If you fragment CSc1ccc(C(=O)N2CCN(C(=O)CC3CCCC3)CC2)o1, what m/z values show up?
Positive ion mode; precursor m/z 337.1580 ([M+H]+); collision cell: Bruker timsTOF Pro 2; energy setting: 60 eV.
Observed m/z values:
strong, > 30 % at m/z 85.011 [C4H5S+].
medium, 5–30 % at m/z 83.086 [C6H11+], 87.007, 141.001 [C6H5O2S+].
weak, ≤ 5 % at m/z 68.980 [C3HS+], 69.988 [C3H2S+], 113.006 [C5H5OS+].
CCS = 187.3
